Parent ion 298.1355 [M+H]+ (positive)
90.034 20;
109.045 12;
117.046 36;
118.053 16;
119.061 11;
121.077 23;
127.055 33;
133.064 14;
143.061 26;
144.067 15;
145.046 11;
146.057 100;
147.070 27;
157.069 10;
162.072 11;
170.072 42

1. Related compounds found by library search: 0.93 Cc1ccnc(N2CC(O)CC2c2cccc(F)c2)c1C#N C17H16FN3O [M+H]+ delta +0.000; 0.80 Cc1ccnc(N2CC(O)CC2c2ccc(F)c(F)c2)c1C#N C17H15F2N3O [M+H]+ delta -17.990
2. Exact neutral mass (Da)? 297.1277
3. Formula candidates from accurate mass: C17H16FN3O (+1.6 ppm), C10H24N3O3PS (+2.1 ppm), C12H22F2NO3P (-7.8 ppm); 27 CHNOPSFCl formulas within 10 ppm
4. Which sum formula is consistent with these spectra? C17H16FN3O
5. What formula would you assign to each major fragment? 162.072 C10H9FN+, 147.070 C9H9NO+, 145.046 C10H6F+, 144.067 C9H8N2+, 133.064 C9H9O+, 109.045 C7H6F+, 90.034 C6H4N+
6. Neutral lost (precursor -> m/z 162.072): C7H8N2O
7. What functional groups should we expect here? alcohol, nitrile, benzene ring, pyridine, pyrrolidine, aryl fluoride
8. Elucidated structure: Cc1ccnc(N2CC(O)CC2c2ccc(F)cc2)c1C#N
9. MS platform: Bruker timsTOF Pro 2
10. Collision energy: 60 eV
11. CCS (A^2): 167.8
